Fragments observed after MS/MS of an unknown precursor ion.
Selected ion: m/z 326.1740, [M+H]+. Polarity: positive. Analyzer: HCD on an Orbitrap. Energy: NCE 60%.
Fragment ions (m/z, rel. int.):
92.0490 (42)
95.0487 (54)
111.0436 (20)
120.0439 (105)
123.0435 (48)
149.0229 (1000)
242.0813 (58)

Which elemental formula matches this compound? C20H23NO3. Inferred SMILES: CC(C)c1cccc(C(C)C)c1NC(=O)c1ccc2c(c1)OCO2. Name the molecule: N-(2,6-diisopropylphenyl)-1,3-benzodioxole-5-carboxamide.
